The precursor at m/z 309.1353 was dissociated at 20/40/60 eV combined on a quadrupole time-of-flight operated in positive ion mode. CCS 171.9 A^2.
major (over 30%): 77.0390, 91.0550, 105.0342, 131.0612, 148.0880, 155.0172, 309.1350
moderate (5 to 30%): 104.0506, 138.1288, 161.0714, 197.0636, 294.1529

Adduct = [M+H]+
Formula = C17H16N4O2
Name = N-[(1H-1,3-benzodiazol-2-yl)methyl]-2-(phenylformamido)acetamide
Smiles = O=C(CNC(=O)c1ccccc1)NCc1nc2ccccc2[nH]1
